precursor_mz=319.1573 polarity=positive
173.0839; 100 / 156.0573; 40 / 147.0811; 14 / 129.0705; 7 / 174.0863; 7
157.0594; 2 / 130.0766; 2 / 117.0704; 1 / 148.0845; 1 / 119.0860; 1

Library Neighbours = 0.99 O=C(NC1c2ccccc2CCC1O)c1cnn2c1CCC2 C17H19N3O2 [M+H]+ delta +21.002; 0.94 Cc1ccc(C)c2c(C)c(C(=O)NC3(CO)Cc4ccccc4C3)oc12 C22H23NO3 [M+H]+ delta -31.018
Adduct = [M+H]+
Formula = C16H19FN4O2
Smiles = O=C(Nc1ccn(CCF)n1)NC1c2ccccc2CCC1O
Instrument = Bruker timsTOF Pro 2
Collision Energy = 20 eV
Ccs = 168.5
